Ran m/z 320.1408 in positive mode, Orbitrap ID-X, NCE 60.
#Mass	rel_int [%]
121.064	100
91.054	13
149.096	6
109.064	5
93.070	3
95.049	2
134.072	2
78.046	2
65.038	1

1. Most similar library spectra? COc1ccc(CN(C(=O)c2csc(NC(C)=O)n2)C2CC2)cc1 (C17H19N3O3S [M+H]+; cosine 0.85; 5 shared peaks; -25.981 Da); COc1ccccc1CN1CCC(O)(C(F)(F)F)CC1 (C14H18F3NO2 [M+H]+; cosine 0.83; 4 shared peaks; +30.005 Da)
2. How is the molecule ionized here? [M+H]+
3. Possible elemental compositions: C8H20ClF2N7O2 (+0.1 ppm), C17H22NO3P (-0.6 ppm), C18H22ClNO2 (-1.2 ppm), C9H24ClFN5O2P (-1.5 ppm), C14H20F3N3S (+1.6 ppm); 22 CHNOPSFCl formulas within 5 ppm
4. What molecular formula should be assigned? C18H22ClNO2
5. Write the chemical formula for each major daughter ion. 149.096 C10H13O+, 121.064 C8H9O+, 109.064 C7H9O+, 91.054 C7H7+
6. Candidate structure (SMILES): CCC(NCC(O)c1ccc(Cl)cc1)c1ccc(OC)cc1
